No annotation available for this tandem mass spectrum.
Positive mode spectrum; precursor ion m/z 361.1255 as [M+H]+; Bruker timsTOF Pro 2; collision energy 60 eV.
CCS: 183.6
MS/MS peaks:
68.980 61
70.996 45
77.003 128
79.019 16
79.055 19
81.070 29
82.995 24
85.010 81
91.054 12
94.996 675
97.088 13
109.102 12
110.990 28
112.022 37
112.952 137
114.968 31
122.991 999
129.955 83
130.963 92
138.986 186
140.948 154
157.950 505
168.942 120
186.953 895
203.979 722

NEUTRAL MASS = 360.1177
FRAGMENTS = 203.979 C6H6NO3S2+; 186.953 C6H3O3S2+; 122.991 C6H3OS+
FORMULA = C15H24N2O4S2
RDBE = 5
GROUPS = amide, methoxy, sulfonamide, pyrrolidine, thiophene
NAME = 5-[2-(methoxymethyl)-2-propylpyrrolidine-1-carbonyl]-4-methylthiophene-2-sulfonamide
SMILES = CCCC1(COC)CCCN1C(=O)c1sc(S(N)(=O)=O)cc1C
